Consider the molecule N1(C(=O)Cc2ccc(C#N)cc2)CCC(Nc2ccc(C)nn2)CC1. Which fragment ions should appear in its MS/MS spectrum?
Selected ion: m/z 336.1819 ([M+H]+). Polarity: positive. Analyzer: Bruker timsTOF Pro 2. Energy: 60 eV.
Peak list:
mass	RA	assignment
67.0421	0.04	C4H5N+
82.0656	0.07	C5H8N+
84.0811	0.34	C5H10N+
89.0391	0.22	C7H5+
93.0448	0.11	C5H5N2+
110.0716	0.61	C5H8N3+
116.0498	1.00	C8H6N+
122.0716	0.07	C6H8N3+
